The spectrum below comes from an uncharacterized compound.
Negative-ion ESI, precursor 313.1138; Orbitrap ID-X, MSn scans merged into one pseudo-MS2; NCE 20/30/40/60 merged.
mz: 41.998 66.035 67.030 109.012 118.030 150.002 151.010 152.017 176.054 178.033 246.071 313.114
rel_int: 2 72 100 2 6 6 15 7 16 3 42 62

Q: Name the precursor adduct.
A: [M-H]-
Q: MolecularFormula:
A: C16H18N4OS
Q: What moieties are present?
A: amide, thiophene, pyrazole
Q: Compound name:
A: N-[2-(1H-pyrazol-1-yl)ethyl]-3-(1H-pyrrol-1-yl)-3-(thiophen-3-yl)propanamide
Q: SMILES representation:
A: O=C(CC(c1ccsc1)n1cccc1)NCCn1cccn1
